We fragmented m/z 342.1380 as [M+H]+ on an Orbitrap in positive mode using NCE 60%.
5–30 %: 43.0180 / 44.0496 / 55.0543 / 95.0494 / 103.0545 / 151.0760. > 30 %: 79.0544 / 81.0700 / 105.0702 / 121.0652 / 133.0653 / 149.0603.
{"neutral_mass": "341.1297", "formula": "C16H23NO5S", "fragments": "149.0603 C9H9O2+, 133.0653 C9H9O+, 105.0702 C8H9+", "smiles": "Cc1cc(C(=O)O)cc(S(=O)(=O)N(C)CC2CCCOC2)c1C"}
